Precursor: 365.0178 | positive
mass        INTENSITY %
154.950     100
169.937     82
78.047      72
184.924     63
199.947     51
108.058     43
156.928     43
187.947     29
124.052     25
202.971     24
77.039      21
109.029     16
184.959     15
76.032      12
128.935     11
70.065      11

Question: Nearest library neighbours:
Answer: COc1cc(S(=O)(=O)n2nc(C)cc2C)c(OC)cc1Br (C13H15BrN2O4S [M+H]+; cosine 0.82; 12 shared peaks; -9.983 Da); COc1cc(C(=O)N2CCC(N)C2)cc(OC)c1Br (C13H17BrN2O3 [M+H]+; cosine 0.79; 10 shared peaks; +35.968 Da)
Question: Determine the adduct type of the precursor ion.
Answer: [M+H]+
Question: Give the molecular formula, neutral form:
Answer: C12H17BrN2O4S
Question: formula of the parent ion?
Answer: C12H18BrN2O4S+
Question: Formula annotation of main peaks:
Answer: 202.971 C7H8BrO2+; 199.947 C7H5BrO2+; 184.959 C7H6BrO+; 169.937 C6H3BrO+; 154.950 C6H4Br+; 108.058 C7H8O+; 77.039 C6H5+; 70.065 C4H8N+
Question: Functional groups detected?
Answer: methoxy, primary amine, sulfonamide, benzene ring, pyrrolidine, aryl bromide
Question: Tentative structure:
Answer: COc1cc(OC)c(S(=O)(=O)N2CCC(N)C2)cc1Br
Question: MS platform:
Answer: Bruker timsTOF Pro 2
Question: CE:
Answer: 60 eV
Question: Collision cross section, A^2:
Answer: 177.5
